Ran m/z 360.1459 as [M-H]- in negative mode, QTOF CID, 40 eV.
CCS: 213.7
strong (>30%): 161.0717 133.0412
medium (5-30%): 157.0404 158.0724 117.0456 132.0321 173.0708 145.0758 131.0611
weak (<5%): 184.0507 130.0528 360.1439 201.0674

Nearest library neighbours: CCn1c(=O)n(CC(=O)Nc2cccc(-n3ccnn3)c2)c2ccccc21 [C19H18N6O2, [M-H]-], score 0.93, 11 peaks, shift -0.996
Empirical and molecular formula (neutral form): C20H19N5O2
Annotated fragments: 173.0708 C10H9N2O-, 161.0717 C9H9N2O-, 158.0724 C9H8N3-, 157.0404 C9H5N2O-, 145.0758 C9H9N2-, 133.0412 C7H5N2O-, 131.0611 C8H7N2-, 117.0456 C7H5N2-
Structure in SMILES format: CCn1c(=O)n(CC(=O)Nc2cccc(-n3cccn3)c2)c2ccccc21
